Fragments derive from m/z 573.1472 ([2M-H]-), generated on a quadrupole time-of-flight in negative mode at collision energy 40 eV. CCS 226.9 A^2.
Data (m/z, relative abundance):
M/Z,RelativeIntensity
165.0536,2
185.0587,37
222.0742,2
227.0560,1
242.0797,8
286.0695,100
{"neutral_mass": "287.0769", "formula": "C13H12F3NO3", "fragments": "286.0695 C13H11F3NO3-; 242.0797 C12H11F3NO-; 185.0587 C10H8F3-", "smiles": "CN1C(=O)CC(C(=O)O)C1c1ccc(C(F)(F)F)cc1", "name": "rac-(2R,3R)-1-methyl-5-oxo-2-[4-(trifluoromethyl)phenyl]pyrrolidine-3-carboxylic acid"}
